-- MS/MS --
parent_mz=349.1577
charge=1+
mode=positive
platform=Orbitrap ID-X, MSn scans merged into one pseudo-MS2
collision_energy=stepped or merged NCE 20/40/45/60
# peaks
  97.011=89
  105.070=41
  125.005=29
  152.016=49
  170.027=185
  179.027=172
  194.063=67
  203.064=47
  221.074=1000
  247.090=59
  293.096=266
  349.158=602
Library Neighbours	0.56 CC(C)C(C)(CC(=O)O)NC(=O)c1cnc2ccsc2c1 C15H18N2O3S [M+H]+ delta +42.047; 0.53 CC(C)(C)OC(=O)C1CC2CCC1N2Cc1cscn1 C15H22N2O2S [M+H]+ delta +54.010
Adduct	[M+H]+
Formula	C18H24N2O3S
Fragments	293.096 C14H17N2O3S+; 247.090 C13H15N2OS+; 221.074 C11H13N2OS+; 203.064 C11H11N2S+; 179.027 C8H7N2OS+
Neutral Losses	C4H8 (butene) to 293.096
Smiles	CCCCOC(=O)C(C)n1cnc2sc3c(c2c1=O)CCC(C)C3
Name	butyl 2-(7-methyl-4-oxo-5,6,7,8-tetrahydro[1]benzothieno[2,3-d]pyrimidin-3(4H)-yl)propanoate
